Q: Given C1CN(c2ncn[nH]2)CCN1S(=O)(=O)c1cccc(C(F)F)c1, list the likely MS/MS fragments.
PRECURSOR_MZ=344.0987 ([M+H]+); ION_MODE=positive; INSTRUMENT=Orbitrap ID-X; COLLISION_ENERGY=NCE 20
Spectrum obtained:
>30%: 344.098; 153.101; 151.085. 5-30%: 324.092; 138.077; 110.059. <5%: 150.077; 111.067; 85.051; 70.065.
